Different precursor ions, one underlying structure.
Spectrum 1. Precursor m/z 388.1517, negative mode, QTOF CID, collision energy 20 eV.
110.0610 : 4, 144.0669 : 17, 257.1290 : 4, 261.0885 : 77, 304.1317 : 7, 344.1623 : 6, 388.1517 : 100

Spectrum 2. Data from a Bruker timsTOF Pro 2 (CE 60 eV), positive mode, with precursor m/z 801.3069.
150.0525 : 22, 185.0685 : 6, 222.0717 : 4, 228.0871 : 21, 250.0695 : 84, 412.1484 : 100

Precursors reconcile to 389.1590 from 388.1517 as [M-H]-, 389.1588 from 801.3069 as [2M+Na]+.
FORMULA	C19H23N3O6
FRAGMENTS	from the [M-H]- precursor, 344.1623 C18H22N3O4-, 304.1317 C15H18N3O4-, 144.0669 C6H10NO3-, 110.0610 C6H8NO-
SMILES	CCOc1ccc(-c2noc(CCC(=O)N3CCOC(CC(=O)O)C3)n2)cc1
